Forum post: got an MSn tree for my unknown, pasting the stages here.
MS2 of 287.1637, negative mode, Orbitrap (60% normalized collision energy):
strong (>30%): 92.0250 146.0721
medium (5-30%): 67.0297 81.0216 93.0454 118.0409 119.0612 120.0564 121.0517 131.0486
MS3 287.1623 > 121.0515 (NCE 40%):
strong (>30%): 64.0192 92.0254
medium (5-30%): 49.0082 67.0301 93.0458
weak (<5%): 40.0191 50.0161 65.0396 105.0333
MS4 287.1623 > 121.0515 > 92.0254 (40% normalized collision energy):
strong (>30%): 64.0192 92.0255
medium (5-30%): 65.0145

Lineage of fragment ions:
C14H19N6O- -(C9H14N2O)-> C5H5N4- -(CH3N)-> C4H2N3-
Which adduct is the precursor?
[M-H]-
What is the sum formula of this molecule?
C14H20N6O
Putative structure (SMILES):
CN(C(=O)c1n[nH]nc1-c1ccnn1C)C1CC(C)(C)C1
